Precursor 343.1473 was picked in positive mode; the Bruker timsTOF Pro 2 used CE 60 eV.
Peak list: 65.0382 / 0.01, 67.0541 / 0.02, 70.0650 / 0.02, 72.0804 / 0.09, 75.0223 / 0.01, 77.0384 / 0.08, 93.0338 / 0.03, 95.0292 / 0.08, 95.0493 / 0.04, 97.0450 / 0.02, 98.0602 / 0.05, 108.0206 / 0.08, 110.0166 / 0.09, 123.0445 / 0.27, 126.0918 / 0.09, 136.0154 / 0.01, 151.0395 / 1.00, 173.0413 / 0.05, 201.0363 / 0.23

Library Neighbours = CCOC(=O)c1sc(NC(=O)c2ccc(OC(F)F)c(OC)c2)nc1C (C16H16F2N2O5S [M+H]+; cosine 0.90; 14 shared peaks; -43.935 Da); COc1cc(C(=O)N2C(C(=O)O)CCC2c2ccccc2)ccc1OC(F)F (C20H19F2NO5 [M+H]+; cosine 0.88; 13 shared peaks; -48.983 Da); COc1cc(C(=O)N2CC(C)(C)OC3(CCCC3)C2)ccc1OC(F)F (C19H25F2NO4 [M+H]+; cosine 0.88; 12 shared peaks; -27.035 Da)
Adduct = [M+H]+
Neutral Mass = 342.1391
Formula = C16H20F2N2O4
Diagnostic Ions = 77.0384 = phenyl
Smiles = C(=O)(CCNC(=O)c1ccc(OC(F)F)c(OC)c1)N1CCCC1
